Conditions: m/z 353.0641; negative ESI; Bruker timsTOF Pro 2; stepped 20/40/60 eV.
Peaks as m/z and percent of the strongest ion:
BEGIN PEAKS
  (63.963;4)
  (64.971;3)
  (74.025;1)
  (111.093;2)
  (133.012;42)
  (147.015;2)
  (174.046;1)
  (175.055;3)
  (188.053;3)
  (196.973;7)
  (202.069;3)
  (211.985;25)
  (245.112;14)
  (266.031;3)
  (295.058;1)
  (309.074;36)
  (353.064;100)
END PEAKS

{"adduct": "[M-H]-", "formula": "C15H18N2O4S2", "groups": "carboxylic acid, tertiary amine, sulfonamide, benzene ring, piperidine, thiophene", "smiles": "O=C(O)CN1CCC(NS(=O)(=O)c2csc3ccccc23)CC1", "name": "2-[4-(1-benzothiophene-3-sulfonamido)piperidin-1-yl]acetic acid"}
